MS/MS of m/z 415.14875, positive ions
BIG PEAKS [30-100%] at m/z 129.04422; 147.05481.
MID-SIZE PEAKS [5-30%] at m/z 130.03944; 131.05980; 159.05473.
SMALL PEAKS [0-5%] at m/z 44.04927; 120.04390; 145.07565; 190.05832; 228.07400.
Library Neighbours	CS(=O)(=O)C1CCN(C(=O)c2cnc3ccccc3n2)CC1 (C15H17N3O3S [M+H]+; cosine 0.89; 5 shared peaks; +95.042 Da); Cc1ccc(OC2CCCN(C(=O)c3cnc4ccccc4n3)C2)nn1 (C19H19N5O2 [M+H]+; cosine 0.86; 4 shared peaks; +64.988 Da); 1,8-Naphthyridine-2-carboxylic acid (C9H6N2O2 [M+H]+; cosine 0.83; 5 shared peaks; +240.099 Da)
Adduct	[M+H]+
Neutral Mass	414.1416
Formula	C20H17F3N6O
Smiles	O=C(c1cnc2ccccc2n1)N1CC2CN(c3nccc(C(F)(F)F)n3)CC2C1
Instrument	Orbitrap ID-X
Collision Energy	NCE 60%
